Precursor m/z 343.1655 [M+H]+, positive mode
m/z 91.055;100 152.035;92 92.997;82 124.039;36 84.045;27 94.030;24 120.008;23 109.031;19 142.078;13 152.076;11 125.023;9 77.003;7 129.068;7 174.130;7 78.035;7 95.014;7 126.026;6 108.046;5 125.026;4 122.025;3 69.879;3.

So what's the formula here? C19H22N2O4. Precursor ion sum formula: C19H23N2O4+. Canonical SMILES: COc1cc(=O)[nH]cc1C(=O)N1CCCC(CO)(c2ccccc2)C1. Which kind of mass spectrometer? Bruker timsTOF Pro 2. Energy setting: 60 eV. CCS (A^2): 176.5.
